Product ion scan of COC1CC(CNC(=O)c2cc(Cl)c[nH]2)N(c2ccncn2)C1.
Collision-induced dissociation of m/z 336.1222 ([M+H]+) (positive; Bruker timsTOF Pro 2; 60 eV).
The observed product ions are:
82.066, 266 "C5H8N+"; 96.057, 324 "C4H6N3+"; 108.057, 324; 120.057, 999; 121.064, 347; 134.072, 375; 137.059, 412; 160.088, 601
CCS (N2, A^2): 182.7
